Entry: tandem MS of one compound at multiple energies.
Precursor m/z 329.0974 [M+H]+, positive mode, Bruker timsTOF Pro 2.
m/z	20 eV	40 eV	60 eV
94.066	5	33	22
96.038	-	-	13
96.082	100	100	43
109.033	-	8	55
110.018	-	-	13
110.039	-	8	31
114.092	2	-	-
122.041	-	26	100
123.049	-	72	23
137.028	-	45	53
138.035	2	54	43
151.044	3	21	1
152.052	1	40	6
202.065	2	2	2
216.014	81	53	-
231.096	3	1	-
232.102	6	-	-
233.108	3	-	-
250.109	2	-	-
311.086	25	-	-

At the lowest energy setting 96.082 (C6H10N+) is the base peak; at the highest, 122.041 (C7H5FN+) is.
Assign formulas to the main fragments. 311.086 C14H16FN2O3S+, 216.014 C8H7FNO3S+, 152.052 C8H7FNO+, 138.035 C7H5FNO+, 122.041 C7H5FN+, 110.039 C6H5FN+, 96.082 C6H10N+, 96.038 C6H5F+. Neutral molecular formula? C14H17FN2O4S. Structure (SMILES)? CS(=O)(=O)Nc1ccc(F)cc1C(=O)N1CC(O)C2(CC2)C1.
